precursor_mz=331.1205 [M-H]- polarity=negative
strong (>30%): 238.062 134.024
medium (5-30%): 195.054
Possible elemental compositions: C19H16N4O2 (+1.4 ppm), C11H17F5N4O2 (+1.8 ppm), C9H14F2N10O2 (+2.6 ppm), C8H22ClFN8OS (-9.7 ppm); 66 CHNOPSFCl formulas within 10 ppm. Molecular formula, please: C19H16N4O2. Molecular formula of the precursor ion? C19H15N4O2-. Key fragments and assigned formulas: 238.062 C13H8N3O2-; 134.024 C7H4NO2-. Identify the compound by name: 4-cyano-1-methyl-N-{3-[(pyridin-4-yl)methoxy]phenyl}-1H-pyrrole-2-carboxamide. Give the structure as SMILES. Cn1cc(C#N)cc1C(=O)Nc1cccc(OCc2ccncc2)c1. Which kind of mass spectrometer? Bruker timsTOF Pro 2. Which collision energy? 40 eV. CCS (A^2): 194.5.
